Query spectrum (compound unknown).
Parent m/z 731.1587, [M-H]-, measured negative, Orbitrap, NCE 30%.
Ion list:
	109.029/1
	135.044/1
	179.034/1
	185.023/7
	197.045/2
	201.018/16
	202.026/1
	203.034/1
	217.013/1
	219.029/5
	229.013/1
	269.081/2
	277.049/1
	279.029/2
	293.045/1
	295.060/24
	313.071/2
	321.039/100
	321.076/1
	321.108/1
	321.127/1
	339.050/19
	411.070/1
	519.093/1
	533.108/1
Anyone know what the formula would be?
C37H32O16
Structural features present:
carboxylic acid, ester, phenol, methoxy, benzene ring
Which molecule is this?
9'-Methyl lithospermate B
Give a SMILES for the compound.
C(c1ccc(O)c(O)c1)C(OC(=O)C=Cc1ccc(O)c2c1C(C(=O)OC(Cc1ccc(O)c(O)c1)C(=O)O)C(c1ccc(O)c(O)c1)O2)C(=O)OC
